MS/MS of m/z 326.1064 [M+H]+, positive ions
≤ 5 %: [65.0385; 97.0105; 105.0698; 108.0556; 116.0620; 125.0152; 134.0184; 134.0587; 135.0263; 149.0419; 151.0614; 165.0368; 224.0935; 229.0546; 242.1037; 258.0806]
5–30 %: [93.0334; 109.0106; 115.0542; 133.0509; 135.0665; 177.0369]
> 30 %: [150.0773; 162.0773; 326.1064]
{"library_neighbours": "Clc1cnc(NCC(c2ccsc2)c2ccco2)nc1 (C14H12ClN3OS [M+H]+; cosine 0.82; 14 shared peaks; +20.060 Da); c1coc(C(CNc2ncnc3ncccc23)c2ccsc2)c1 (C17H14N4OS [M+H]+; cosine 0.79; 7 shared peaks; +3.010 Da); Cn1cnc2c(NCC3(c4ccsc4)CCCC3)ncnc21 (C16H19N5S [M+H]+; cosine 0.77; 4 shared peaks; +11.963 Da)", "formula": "C16H15N5OS", "fragments": "177.0369 C10H9OS+, 162.0773 C7H8N5+, 150.0773 C6H8N5+, 133.0509 C6H5N4+, 109.0106 C6H5S+", "groups": "furan, thiophene, imidazole, pyrimidine", "smiles": "Cn1cnc2c(NCC(c3ccsc3)c3ccco3)ncnc21", "instrument": "Orbitrap ID-X", "collision_energy": "NCE 20/30/60 merged"}
